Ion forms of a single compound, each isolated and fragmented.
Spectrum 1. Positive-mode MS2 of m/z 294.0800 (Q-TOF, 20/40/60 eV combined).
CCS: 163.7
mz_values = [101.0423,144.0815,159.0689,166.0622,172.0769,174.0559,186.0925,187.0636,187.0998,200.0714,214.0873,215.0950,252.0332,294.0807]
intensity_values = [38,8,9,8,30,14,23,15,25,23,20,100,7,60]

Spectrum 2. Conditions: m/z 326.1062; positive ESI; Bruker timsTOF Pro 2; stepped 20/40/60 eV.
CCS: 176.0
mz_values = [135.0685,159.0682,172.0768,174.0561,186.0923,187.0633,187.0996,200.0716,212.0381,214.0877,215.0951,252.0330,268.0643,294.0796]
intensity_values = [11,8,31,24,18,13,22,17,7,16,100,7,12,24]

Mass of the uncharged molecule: 325.0989 from 294.0800 as [M+H-CH3OH]+; 325.0989 from 326.1062 as [M+H]+.
Suggest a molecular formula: C15H19NO5S
Peak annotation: from the [M+H-CH3OH]+ precursor, 215.0950 C13H13NO2+, 200.0714 C12H10NO2+, 187.0998 C12H13NO+, 186.0925 C12H12NO+, 172.0769 C11H10NO+
Translate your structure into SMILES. COC(C(=O)N1CCOc2ccc(S(C)(=O)=O)cc21)C1CC1
Which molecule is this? 2-cyclopropyl-1-(6-methanesulfonyl-3,4-dihydro-2H-1,4-benzoxazin-4-yl)-2-methoxyethan-1-one
